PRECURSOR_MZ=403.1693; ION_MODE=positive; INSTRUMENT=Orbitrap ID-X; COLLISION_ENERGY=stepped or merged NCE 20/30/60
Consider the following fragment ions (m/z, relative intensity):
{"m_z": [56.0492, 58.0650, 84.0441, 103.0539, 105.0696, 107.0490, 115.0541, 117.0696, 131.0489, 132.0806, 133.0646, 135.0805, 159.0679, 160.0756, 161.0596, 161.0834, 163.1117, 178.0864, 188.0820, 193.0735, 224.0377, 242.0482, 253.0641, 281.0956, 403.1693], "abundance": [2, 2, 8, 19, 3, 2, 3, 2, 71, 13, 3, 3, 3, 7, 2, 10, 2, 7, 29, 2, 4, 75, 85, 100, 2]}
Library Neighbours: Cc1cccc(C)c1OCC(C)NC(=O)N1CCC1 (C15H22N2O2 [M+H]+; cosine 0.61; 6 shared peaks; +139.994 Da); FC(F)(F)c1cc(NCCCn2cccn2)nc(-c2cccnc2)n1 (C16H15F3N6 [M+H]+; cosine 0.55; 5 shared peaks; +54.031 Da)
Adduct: [M+H]+
Formula: C21H26N2O4S
Smiles: CCc1ccc(OCCCNS(=O)(=O)c2ccc(C3CNC(=O)C3)cc2)cc1
